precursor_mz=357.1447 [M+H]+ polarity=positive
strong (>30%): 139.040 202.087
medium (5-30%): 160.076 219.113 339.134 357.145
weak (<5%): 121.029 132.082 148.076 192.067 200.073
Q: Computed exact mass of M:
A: 356.1372
Q: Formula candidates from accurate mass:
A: C19H20N2O5 (+0.6 ppm), C19H26ClFOS (-0.8 ppm), C13H29N2O3PS2 (+4.8 ppm); 83 CHNOPSFCl formulas within 10 ppm
Q: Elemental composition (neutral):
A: C19H20N2O5
Q: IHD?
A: 11
Q: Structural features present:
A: carboxylic acid, amide, lactam, benzene ring, furan
Q: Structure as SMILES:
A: Cc1oc(CNC(=O)CCN2C(=O)CCc3ccccc32)cc1C(=O)O
Q: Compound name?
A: 2-methyl-5-{[3-(2-oxo-1,2,3,4-tetrahydroquinolin-1-yl)propanamido]methyl}furan-3-carboxylic acid
Q: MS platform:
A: Bruker timsTOF Pro 2
Q: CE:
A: 20 eV
Q: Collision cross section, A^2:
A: 189.3
